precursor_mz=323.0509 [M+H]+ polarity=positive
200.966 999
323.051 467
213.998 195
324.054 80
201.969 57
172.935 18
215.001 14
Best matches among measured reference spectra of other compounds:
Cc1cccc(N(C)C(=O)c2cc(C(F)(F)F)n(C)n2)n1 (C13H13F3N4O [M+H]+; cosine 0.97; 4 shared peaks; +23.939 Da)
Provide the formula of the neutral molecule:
C13H15BrN4O
Proposed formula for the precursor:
C13H16BrN4O+
Label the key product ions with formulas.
213.998 C7H9BrN3+; 200.966 C6H6BrN2O+
What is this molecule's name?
4-bromo-1-ethyl-N-methyl-N-(6-methylpyridin-2-yl)-1H-pyrazole-3-carboxamide
Annotated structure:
CCn1cc(Br)c(C(=O)N(C)c2cccc(C)n2)n1
Instrument:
Bruker timsTOF Pro 2
Collision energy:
20 eV
Collision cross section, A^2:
165.0
